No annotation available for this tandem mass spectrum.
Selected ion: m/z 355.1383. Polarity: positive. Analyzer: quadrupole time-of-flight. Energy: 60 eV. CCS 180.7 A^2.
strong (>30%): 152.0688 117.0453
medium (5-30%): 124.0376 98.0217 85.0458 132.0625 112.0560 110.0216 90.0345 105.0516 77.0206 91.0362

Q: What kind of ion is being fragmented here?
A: [M+H]+
Q: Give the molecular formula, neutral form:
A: C16H17F3N4O2
Q: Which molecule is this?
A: N-[1-acetyl-6-(trifluoromethyl)piperidin-3-yl]-5-cyano-6-methylpyridine-2-carboxamide
Q: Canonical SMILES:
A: CC(=O)N1CC(NC(=O)c2ccc(C#N)c(C)n2)CCC1C(F)(F)F
